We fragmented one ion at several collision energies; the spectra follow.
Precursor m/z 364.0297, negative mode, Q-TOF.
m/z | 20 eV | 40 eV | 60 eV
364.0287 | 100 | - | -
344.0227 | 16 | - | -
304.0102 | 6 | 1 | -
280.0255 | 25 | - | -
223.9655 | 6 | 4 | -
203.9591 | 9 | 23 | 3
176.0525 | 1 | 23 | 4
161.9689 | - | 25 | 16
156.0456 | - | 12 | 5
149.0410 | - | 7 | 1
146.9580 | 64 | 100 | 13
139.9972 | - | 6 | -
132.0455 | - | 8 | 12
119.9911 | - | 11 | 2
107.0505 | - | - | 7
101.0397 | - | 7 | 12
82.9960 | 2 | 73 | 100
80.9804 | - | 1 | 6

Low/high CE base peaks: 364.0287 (C14H13F3NO3S2-) / 82.9960 (C4H3S-).
Adduct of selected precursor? [M-H]-. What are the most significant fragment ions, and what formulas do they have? 344.0227 C14H12F2NO3S2-, 161.9689 C4H4NO2S2-, 146.9580 C4H3O2S2-, 132.0455 C8H6NO-, 101.0397 C8H5-, 82.9960 C4H3S-. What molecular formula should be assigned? C14H14F3NO3S2. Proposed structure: c1cc(C)cc(OCC(F)(F)F)c1CNS(=O)(=O)c1ccsc1.
